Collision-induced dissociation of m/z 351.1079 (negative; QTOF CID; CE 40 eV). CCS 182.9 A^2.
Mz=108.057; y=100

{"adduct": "[M-H]-", "formula": "C16H15F3N4O2", "fragments": "108.057 C5H6N3-", "smiles": "Cc1nnccc1NC(=O)NC1(c2cccc(OC(F)(F)F)c2)CC1", "name": "1-(3-methylpyridazin-4-yl)-3-{1-[3-(trifluoromethoxy)phenyl]cyclopropyl}urea"}
